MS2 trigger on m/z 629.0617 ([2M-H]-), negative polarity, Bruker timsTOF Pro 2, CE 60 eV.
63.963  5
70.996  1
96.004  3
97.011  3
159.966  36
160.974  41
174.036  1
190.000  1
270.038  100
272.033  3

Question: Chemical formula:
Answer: C11H13N3O4S2
Question: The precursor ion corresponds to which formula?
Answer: C22H25N6O8S4-
Question: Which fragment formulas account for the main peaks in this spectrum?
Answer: 270.038 C10H12N3O2S2-, 160.974 C5H5O2S2-, 63.963 O2S-
Question: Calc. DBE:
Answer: 7
Question: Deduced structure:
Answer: Cc1cc(S(=O)(=O)N(C)c2ccn(C)n2)sc1C(=O)O
